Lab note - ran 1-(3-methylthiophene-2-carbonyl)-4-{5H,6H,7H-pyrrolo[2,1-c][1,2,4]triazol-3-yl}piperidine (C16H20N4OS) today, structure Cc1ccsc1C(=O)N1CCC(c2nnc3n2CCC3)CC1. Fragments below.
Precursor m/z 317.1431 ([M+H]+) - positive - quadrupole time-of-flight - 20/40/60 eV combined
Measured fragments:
major [above 30% of base peak]: 125.0059, 317.1437 | moderate [5-30%]: 97.0108, 219.1245 | minor [below 5%]: 127.0023, 193.1451
CCS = 172.9
